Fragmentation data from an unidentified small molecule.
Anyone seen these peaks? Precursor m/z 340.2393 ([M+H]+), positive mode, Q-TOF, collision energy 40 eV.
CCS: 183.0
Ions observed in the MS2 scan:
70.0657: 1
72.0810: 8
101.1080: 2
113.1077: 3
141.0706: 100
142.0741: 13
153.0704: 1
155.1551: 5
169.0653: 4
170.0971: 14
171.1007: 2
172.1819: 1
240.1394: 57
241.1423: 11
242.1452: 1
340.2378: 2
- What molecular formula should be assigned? C21H29N3O
- Predicted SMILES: CC(CNC(=O)Cc1ccc2ccccc2c1)CN1CCN(C)CC1
